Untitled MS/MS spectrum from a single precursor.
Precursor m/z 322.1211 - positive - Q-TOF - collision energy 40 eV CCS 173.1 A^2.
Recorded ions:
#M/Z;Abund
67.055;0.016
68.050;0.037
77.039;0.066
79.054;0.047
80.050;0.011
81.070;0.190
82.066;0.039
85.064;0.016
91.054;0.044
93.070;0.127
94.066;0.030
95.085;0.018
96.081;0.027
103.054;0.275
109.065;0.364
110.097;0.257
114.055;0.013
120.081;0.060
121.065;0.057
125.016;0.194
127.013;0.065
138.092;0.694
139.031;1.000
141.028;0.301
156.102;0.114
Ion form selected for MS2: [M+H]+. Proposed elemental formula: C17H20ClNO3. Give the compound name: 6-[3-(2-chlorophenyl)propanoyl]-6-azaspiro[2.5]octane-1-carboxylic acid. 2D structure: O=C(O)C1CC12CCN(C(=O)CCc1ccccc1Cl)CC2.
